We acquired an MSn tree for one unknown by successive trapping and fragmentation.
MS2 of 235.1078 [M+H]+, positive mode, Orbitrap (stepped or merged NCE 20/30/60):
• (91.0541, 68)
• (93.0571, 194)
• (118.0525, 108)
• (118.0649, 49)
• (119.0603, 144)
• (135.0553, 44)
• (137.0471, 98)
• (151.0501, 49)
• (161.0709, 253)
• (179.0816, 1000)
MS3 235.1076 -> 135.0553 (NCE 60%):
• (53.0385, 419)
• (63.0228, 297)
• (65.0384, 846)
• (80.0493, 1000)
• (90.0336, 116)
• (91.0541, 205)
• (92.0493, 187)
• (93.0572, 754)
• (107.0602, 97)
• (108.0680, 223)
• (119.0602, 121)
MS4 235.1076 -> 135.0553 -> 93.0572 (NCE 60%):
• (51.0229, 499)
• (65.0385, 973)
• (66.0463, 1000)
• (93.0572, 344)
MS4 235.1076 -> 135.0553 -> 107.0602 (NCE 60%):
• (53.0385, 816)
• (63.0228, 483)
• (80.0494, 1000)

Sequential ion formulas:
C12H15N2O3+ -(C5H8O2)-> C7H7N2O+ -(CNO)-> C6H7N+
C12H15N2O3+ -(C5H8O2)-> C7H7N2O+ -(CO)-> C6H7N2+
1. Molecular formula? C12H14N2O3
2. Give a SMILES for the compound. CC1Nc2ccc(C(=O)O)cc2NC(=O)C1C
